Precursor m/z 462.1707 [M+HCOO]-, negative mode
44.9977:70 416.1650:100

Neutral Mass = 417.1722
Candidate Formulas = C21H27N3O4S (+0.6 ppm), C18H34ClF2NOS2 (-3.2 ppm), C22H28NO5P (+4.8 ppm); 66 CHNOPSFCl formulas within 5 ppm
Formula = C21H27N3O4S
Smiles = CC1CN(CCNC(=O)c2cccc(S(=O)(=O)N(C)c3ccccc3)c2)CCO1
Instrument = Orbitrap ID-X
Collision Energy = 20% (normalized)
